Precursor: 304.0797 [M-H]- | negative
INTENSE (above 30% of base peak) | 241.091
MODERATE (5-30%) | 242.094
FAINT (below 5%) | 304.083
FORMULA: C16H16FNO2S
GROUPS: amide, benzene ring, aryl fluoride
SMILES: Cc1c(CS(C)=O)cccc1NC(=O)c1cccc(F)c1
INSTRUMENT: Bruker timsTOF Pro 2
COLLISION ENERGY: 20 eV
CCS: 172.7
